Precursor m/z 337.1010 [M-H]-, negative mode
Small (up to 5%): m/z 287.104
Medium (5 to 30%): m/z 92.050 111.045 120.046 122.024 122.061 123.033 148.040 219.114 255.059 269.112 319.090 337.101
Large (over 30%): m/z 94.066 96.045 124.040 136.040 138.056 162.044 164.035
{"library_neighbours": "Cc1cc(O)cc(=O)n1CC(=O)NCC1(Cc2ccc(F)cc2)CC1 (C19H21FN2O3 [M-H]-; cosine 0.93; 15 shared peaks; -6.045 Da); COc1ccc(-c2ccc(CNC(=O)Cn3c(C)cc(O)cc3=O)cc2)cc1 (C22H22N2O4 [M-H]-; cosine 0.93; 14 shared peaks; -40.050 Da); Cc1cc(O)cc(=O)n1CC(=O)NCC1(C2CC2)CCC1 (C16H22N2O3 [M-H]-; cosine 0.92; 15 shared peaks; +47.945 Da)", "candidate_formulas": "C16H16F2N2O4 (+1.4 ppm), C12H15FN8OS (+2.7 ppm), C11H22F4N2OS2 (-8.0 ppm); 81 CHNOPSFCl formulas within 10 ppm", "formula": "C16H16F2N2O4", "precursor_ion": "C16H15F2N2O4-", "fragments": "164.035 C8H6NO3-, 138.056 C7H8NO2-, 136.040 C7H6NO2-, 124.040 C6H6NO2-, 96.045 C5H6NO-", "smiles": "Cc1cc(O)cc(=O)n1CC(=O)NCc1cccc(OC(F)F)c1", "instrument": "Bruker timsTOF Pro 2", "collision_energy": "40 eV", "ccs": "168.2"}
